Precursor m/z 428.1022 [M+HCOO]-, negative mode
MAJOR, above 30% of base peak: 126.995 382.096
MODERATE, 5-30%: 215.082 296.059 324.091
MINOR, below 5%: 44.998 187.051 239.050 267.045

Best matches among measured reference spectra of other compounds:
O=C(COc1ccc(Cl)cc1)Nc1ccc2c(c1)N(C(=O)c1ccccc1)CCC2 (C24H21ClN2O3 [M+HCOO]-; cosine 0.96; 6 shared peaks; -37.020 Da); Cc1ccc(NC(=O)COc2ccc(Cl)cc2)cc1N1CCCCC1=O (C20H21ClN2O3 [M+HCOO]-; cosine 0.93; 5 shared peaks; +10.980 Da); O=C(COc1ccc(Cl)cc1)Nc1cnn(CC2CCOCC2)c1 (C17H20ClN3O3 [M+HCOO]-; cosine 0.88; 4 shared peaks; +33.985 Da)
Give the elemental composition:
C20H18ClN3O3
Main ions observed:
382.096 C20H17ClN3O3-, 324.091 C18H15ClN3O-, 126.995 C6H4ClO-
Which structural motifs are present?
amide, benzene ring, aryl chloride
Which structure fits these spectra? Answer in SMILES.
CCOc1ccc(-c2cccc(NC(=O)COc3ccc(Cl)cc3)c2)nn1
Instrument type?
Orbitrap ID-X
Energy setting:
stepped or merged NCE 15/20/60
